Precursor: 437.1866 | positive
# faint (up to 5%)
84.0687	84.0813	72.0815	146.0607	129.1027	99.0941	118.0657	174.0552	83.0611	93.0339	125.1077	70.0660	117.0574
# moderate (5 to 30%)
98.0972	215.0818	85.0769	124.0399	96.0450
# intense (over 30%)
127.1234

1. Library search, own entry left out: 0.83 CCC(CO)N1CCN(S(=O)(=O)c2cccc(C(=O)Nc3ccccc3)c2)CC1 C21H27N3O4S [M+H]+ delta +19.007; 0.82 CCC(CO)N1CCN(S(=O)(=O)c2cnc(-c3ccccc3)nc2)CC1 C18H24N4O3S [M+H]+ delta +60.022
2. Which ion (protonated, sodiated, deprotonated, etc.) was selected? [M+H]+
3. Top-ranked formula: C20H28N4O5S
4. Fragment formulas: 215.0818 C12H11N2O2+; 127.1234 C7H15N2+; 98.0972 C6H12N+
5. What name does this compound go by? N-(4-{[4-(1-hydroxybutan-2-yl)piperazin-1-yl]sulfonyl}phenyl)-2,4-dimethyl-1,3-oxazole-5-carboxamide
6. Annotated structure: CCC(CO)N1CCN(S(=O)(=O)c2ccc(NC(=O)c3oc(C)nc3C)cc2)CC1
7. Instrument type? Bruker timsTOF Pro 2
8. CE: 60 eV
9. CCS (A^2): 211.7
